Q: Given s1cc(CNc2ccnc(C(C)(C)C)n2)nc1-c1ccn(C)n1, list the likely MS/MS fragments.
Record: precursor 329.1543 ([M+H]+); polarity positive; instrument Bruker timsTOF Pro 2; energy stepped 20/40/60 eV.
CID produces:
small (below 5%): 152.119
medium (5-30%): 70.995, 180.041
large (above 30% of base peak): 108.057, 178.044, 329.155
